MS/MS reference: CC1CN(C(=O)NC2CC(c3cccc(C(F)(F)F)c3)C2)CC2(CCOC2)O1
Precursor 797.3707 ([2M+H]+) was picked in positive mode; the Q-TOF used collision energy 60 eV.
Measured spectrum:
83.050 17
88.077 28
140.108 5
156.103 3
158.118 100
Ion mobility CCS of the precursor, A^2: 272.5
